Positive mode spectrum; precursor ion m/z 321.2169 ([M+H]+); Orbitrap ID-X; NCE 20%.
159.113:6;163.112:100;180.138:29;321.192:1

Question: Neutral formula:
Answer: C18H28N2O3
Question: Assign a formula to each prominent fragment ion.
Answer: 180.138 C11H18NO+; 163.112 C11H15O+; 159.113 C7H15N2O2+
Question: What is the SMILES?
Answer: Cc1cc2c(o1)CC(C)(C)CC2NC(=O)NC1CCC(O)CC1
